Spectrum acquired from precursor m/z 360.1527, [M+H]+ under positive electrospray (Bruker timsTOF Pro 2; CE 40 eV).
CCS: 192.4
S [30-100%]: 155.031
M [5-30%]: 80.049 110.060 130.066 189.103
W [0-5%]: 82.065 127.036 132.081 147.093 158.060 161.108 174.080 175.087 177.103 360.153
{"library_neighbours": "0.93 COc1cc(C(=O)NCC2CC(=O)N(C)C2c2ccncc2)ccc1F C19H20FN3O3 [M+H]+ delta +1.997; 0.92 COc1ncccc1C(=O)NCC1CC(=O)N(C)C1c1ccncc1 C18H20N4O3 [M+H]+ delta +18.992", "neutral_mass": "359.1445", "formula": "C19H19F2N3O2", "smiles": "c1(C(=O)NCC2CC(=O)N(C)C2c2ccncc2)cc(C)c(F)cc1F", "name": "2,4-difluoro-5-methyl-N-{[(2R,3S)-1-methyl-5-oxo-2-(pyridin-4-yl)pyrrolidin-3-yl]methyl}benzamide"}
